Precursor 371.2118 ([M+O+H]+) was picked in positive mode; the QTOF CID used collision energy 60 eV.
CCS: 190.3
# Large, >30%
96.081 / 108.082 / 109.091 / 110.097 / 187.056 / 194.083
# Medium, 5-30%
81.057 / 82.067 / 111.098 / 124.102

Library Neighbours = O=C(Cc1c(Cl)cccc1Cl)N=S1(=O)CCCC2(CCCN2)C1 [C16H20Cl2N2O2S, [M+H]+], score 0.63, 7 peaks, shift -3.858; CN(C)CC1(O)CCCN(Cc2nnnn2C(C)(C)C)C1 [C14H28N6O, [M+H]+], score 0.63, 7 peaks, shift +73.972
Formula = C17H30N4O2S
Groups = amide, methoxy, tertiary amine, piperidine
Smiles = COCCN(CC1CCN(C)CC1)C(=O)c1nnc(C(C)(C)C)s1
